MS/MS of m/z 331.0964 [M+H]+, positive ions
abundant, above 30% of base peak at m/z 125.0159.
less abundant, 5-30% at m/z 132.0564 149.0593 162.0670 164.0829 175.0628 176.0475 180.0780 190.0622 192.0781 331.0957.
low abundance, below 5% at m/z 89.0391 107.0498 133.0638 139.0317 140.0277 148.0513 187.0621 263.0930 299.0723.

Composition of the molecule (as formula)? C16H15ClN4O2. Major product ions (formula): 162.0670 C8H8N3O+; 132.0564 C7H6N3+; 125.0159 C7H6Cl+. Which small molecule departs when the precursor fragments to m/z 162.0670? C8H8ClNO. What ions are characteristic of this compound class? 125.0159 = chlorobenzyl. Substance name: N-[(2-chlorophenyl)methyl]-4-methoxy-1-methyl-1H-pyrazolo[3,4-b]pyridine-5-carboxamide. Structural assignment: COc1c(C(=O)NCc2ccccc2Cl)cnc2c1cnn2C. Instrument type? Bruker timsTOF Pro 2. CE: 40 eV. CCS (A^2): 177.3.
